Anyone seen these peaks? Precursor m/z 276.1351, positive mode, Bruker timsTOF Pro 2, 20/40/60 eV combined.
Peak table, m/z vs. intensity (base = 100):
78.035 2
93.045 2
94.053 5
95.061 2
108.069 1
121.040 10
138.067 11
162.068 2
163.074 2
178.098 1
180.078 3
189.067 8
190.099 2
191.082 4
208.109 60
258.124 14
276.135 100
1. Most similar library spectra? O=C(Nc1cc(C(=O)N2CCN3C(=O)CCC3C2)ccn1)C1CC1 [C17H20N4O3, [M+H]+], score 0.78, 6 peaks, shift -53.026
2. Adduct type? [M+H]+
3. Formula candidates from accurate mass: C14H17N3O3 (+3.0 ppm), C12H19F2N3S (+3.8 ppm), C14H20ClF2N (+9.4 ppm); 17 CHNOPSFCl formulas within 10 ppm
4. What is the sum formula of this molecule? C14H17N3O3
5. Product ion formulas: 258.124 C14H16N3O2+, 208.109 C10H14N3O2+, 138.067 C6H8N3O+
6. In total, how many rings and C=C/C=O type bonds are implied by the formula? 8
7. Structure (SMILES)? O=C(NC1CCOC1)c1ccnc(NC(=O)C2CC2)c1
